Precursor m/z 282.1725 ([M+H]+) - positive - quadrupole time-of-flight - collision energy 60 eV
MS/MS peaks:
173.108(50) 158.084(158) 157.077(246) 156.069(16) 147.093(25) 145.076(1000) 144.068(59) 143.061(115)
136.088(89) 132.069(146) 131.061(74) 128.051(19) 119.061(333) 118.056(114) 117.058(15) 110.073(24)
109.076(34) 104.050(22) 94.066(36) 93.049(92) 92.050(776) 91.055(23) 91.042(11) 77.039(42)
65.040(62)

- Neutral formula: C16H19N5
- Assigned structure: CCn1c(C(C)Nc2ncc(C)cn2)nc2ccccc21
